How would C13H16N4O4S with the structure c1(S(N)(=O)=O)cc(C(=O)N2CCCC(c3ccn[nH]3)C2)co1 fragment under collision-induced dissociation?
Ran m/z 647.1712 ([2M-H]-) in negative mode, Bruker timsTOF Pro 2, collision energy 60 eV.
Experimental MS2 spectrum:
mz,intensity,formula
244.109,999,C13H14N3O2-
259.121,425,
202.099,326,C11H12N3O-
204.114,171,C11H14N3O-
150.104,157,C8H12N3-
232.110,155,C12H14N3O2-
125.035,113,
121.077,111,C7H9N2-
77.966,102,NO2S-
133.077,79,C8H9N2-
216.115,65,C12H14N3O-
148.088,47,C8H10N3-
176.083,26,C9H10N3O-
